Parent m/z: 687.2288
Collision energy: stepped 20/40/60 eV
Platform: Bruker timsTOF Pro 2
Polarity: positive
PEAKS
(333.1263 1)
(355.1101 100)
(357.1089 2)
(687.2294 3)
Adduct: [2M+Na]+
Formula: C17H20N2O3S
Rdbe: 9
